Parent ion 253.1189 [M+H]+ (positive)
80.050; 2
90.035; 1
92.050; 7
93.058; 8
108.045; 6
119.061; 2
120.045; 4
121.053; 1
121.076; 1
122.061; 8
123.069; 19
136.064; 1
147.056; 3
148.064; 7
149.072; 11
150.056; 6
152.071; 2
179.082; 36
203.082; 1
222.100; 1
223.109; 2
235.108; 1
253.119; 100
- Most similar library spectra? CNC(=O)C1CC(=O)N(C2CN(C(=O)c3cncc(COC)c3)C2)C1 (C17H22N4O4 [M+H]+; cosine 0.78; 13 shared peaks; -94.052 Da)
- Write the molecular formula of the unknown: C12H16N2O4
- State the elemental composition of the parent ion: C12H17N2O4+
- Which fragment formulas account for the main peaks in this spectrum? 179.082 C9H11N2O2+; 150.056 C8H8NO2+; 149.072 C8H9N2O+; 148.064 C8H8N2O+; 123.069 C7H9NO+; 122.061 C7H8NO+; 93.058 C6H7N+; 92.050 C6H6N+
- Any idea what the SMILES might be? COCc1cncc(C(=O)NCC(C)C(=O)O)c1
- Instrument: Bruker timsTOF Pro 2
- Which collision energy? stepped 20/40/60 eV
- Collision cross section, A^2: 162.7
